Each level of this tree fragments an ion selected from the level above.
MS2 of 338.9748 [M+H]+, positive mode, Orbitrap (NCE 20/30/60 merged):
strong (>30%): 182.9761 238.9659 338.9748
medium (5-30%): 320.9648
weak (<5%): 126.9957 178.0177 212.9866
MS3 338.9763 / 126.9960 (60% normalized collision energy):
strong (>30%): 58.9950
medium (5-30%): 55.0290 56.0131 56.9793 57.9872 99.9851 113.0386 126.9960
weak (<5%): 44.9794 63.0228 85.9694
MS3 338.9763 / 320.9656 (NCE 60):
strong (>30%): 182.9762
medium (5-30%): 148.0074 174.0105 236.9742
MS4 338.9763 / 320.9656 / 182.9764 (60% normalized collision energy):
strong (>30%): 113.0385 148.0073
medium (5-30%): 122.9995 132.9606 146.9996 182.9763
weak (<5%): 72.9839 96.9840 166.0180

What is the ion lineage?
C14H9Cl2N2O2S+, minus C10H6Cl2O gives C4H3N2OS+
C14H9Cl2N2O2S+, minus H2O gives C14H7Cl2N2OS+, minus C5H2N2OS gives C9H5Cl2+
Q: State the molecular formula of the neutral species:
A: C14H8Cl2N2O2S
Q: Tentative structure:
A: O=C(Nc1nccs1)c1ccc(-c2ccc(Cl)cc2Cl)o1
Q: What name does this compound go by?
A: 5-(2,4-dichlorophenyl)-N-(1,3-thiazol-2-yl)furan-2-carboxamide
